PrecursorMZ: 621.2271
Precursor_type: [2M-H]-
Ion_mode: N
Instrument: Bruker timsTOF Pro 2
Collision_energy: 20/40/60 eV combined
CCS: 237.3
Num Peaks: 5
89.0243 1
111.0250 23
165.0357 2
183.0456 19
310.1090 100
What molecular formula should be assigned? C15H18FNO5. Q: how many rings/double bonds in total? 7. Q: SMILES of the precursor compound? CC(Oc1cccc(F)c1)C(=O)N1CCOC(CC(=O)O)C1.
